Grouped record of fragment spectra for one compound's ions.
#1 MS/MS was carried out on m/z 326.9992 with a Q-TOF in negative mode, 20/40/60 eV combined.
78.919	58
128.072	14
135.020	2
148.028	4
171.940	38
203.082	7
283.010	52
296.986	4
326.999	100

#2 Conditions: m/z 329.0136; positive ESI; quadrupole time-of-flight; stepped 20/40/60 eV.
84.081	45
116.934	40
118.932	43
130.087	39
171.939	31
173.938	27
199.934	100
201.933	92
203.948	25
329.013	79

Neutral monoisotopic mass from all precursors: 328.0065 from 326.9992 as [M-H]-, 328.0063 from 329.0136 as [M+H]+.
Formula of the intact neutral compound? C12H13BrN2O4. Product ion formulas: from the [M-H]- precursor, 283.010 C11H12BrN2O2-, 203.082 C11H11N2O2-, 171.940 C5H3BrNO-, 128.072 C6H10NO2-, 78.919 Br-. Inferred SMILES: CC1(C(=O)O)CCN(C(=O)c2c[nH]c(=O)c(Br)c2)C1.
